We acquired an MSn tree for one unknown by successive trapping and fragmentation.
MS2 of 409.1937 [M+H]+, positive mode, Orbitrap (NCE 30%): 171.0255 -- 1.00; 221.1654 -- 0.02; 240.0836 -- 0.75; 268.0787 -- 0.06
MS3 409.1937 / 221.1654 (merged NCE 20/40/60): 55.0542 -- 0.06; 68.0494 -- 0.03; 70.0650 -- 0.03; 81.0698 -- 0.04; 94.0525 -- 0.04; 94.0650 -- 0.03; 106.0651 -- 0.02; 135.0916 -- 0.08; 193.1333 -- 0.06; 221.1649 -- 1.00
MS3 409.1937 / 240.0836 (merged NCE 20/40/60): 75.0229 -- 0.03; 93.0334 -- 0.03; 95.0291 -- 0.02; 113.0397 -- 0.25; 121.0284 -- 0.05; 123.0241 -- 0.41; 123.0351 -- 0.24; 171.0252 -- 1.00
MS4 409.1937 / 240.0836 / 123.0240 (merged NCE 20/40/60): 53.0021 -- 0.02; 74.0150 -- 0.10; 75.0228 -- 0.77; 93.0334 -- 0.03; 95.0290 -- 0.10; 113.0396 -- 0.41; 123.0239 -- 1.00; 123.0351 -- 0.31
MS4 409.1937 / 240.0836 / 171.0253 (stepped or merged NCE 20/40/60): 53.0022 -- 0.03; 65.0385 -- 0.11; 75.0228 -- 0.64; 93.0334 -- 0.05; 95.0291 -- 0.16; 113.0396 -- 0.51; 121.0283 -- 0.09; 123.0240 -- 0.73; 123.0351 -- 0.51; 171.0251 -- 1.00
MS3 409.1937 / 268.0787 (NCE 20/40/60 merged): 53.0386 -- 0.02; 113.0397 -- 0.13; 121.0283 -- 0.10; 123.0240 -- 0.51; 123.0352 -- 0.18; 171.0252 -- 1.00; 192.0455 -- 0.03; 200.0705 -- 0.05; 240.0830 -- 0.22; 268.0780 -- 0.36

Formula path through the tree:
C21H27F2N2O4+, minus C8H6F2O3 gives C13H21N2O+
C21H27F2N2O4+, minus C9H15NO2 gives C12H12F2NO2+, minus C5H8FNO gives C7H4FO+
C21H27F2N2O4+, minus C9H15NO2 gives C12H12F2NO2+, minus C4H7N gives C8H5F2O2+
C21H27F2N2O4+, minus C8H15NO gives C13H12F2NO3+
- Based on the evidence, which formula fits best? C21H26F2N2O4
- Output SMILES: O=C(C1CCCN1C(=O)c1ccccc1OC(F)F)N1CC(C2CCOCC2)C1
- Putative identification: 1-[2-(difluoromethoxy)benzoyl]-2-[3-(oxan-4-yl)azetidine-1-carbonyl]pyrrolidine
